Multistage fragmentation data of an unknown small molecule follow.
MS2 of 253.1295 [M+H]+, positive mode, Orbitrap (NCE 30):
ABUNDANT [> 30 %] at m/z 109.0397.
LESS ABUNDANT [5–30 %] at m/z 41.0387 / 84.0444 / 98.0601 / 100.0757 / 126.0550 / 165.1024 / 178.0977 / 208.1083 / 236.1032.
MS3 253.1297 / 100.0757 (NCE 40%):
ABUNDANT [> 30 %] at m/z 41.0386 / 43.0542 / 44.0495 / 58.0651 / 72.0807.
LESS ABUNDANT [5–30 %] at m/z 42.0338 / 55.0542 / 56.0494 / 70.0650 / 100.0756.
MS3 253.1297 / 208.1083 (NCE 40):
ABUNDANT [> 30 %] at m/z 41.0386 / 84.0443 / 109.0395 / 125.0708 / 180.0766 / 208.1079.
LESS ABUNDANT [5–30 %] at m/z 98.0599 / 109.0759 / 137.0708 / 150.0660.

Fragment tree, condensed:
C11H17N4O3+, minus C6H7N3O2 gives C5H10NO+
C11H17N4O3+, minus CH3NO gives C10H14N3O2+
Q: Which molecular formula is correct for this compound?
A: C11H16N4O3
Q: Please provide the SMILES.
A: CC1CN(C(N)=O)CC(c2nc(C3CC3)no2)O1
